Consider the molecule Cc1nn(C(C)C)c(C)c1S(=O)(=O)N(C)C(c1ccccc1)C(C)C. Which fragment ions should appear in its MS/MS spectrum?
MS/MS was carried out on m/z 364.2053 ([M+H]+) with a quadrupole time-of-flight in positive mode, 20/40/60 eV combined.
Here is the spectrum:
	364.206, 100
	190.066, 58
	159.023, 38
	232.112, 20
	97.077, 15
	91.055, 11
	322.160, 6
	111.056, 3
	96.069, 3
	141.012, 3
	133.102, 2
	188.050, 2
